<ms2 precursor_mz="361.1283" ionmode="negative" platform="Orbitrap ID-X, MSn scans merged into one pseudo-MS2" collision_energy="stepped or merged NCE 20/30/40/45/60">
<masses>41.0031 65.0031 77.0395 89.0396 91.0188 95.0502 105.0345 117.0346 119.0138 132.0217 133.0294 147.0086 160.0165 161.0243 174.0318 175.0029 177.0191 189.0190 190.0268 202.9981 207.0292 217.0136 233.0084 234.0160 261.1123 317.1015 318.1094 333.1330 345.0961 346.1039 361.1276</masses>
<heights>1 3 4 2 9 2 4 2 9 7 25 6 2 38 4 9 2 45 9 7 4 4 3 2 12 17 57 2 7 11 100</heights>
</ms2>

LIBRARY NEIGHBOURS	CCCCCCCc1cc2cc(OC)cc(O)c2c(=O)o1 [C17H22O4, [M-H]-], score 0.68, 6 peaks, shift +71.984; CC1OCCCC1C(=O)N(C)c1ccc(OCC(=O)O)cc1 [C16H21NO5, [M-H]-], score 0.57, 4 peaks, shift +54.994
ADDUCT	[M-H]-
FORMULA	C19H22O7
FRAGMENTS	318.1094 C17H18O6-, 317.1015 C17H17O6-, 189.0190 C10H5O4-
SMILES	Oc1c(=O)cc(C(=O)OCCCCCC)cc2cc(OC)c(O)c(O)c12
NAME	CU-CPT22
